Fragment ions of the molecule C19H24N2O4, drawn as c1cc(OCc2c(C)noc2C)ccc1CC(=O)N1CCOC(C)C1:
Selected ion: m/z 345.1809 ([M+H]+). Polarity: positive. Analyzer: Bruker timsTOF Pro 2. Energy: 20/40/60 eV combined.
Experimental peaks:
68.051 7
84.082 3
102.092 57
107.050 10
110.061 77
216.103 4
236.129 11
345.181 100
Collision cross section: 190.0
